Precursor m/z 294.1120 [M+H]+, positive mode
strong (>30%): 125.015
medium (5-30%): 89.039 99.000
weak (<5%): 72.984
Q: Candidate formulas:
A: C8H13F2N7O3 (-0.2 ppm), C13H16ClN5O (+1.3 ppm), C13H24ClNS2 (+2.9 ppm), C16H14F3NO (+6.7 ppm), C14H11N7O (+7.6 ppm); 33 CHNOPSFCl formulas within 10 ppm
Q: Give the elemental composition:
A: C13H16ClN5O
Q: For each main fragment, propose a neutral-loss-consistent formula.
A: 125.015 C7H6Cl+, 89.039 C7H5+
Q: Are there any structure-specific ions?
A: 125.015 = chlorobenzyl
Q: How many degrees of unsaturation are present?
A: 8
Q: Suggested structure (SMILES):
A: Clc1ccc(Cn2nnnc2N2CCCOCC2)cc1
Q: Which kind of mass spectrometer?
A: Bruker timsTOF Pro 2
Q: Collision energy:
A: 60 eV
Q: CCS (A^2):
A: 164.9
